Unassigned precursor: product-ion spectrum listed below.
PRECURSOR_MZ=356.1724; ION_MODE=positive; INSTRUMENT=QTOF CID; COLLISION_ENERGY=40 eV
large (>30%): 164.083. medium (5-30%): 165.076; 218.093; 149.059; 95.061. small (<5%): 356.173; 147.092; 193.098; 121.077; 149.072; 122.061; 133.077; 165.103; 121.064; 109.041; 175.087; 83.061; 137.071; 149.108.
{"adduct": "[M+H]+", "neutral_mass": "355.1644", "precursor_ion": "C18H22N5O3+", "fragments": "218.093 C11H12N3O2+, 165.076 C7H9N4O+, 164.083 C8H10N3O+, 95.061 C5H7N2+", "formula": "C18H21N5O3", "rdbe": "11", "groups": "methoxy, pyridine, pyrazole", "name": "3-methoxy-2-methyl-5-{5-[(2R,3R)-2-(1-methyl-1H-pyrazol-5-yl)oxan-3-yl]-1,2,4-oxadiazol-3-yl}pyridine", "smiles": "COc1cc(-c2noc(C3CCCOC3c3ccnn3C)n2)cnc1C"}
